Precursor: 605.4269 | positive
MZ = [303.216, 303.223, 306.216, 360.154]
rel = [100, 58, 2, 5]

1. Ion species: [2M+H]+
2. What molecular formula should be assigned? C17H26N4O
3. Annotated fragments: 303.216 C17H27N4O+
4. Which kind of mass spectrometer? Bruker timsTOF Pro 2
5. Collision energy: 20 eV
6. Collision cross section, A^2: 256.5
